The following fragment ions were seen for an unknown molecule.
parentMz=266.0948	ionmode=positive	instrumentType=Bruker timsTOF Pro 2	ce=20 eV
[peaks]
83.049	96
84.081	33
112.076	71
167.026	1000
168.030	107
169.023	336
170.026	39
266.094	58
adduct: [M+H]+
precursor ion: C14H17ClNO2+
fragments: 167.026 C9H8ClO+, 112.076 C6H10NO+, 83.049 C5H7O+
formula: C14H16ClNO2
rdbe: 7
groups: amide, benzene ring, aryl chloride
smiles: O=C(NCc1cc(Cl)cc2c1OCC2)C1CCC1
